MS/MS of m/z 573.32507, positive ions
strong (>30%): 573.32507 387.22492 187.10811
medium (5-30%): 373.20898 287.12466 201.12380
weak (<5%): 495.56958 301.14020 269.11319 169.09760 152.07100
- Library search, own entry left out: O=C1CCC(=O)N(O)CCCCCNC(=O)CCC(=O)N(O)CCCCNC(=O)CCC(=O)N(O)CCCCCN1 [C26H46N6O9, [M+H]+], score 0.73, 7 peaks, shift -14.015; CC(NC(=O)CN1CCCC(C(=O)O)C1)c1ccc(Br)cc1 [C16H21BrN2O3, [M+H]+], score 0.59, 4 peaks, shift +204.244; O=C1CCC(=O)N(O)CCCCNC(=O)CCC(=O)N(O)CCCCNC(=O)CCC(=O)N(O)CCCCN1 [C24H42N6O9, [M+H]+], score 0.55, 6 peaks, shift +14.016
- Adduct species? [M+H]+
- Formula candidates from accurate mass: C25H44N6O9 (+1.4 ppm), C23H47Cl2F5N6 (+3.2 ppm), C22H50ClN8O3PS (+4.4 ppm); 142 CHNOPSFCl formulas within 5 ppm
- Suggest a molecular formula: C25H44N6O9
- Pathway, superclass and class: Amino acids and Peptides > Oligopeptides > Cyclic peptides
- Identify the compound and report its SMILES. O=C1CCC(=O)N(O)CCCCCNC(=O)CCC(=O)N(O)CCCCNC(=O)CCC(=O)N(O)CCCCN1
- Name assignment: Desferrioxamine X1
- Biological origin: Streptomyces olivaceus
- Which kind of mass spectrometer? Orbitrap ID-X
- Collision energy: 20% (normalized)
